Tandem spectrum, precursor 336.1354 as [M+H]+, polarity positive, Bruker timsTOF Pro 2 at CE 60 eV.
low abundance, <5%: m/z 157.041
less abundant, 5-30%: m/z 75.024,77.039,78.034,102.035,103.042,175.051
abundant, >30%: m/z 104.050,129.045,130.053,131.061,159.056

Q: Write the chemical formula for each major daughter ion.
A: 159.056 C9H7N2O+, 131.061 C8H7N2+, 130.053 C8H6N2+, 129.045 C8H5N2+, 104.050 C7H6N+, 103.042 C7H5N+, 102.035 C7H4N+, 78.034 C5H4N+
Q: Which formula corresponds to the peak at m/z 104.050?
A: C7H6N+
Q: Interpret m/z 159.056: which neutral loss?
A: C10H11NO2
Q: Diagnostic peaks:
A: 77.039 = phenyl
Q: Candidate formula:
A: C19H17N3O3
Q: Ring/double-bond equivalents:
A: 13
Q: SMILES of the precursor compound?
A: O=C(c1ccnc2ccncc12)N1CCOC(c2cccc(O)c2)C1
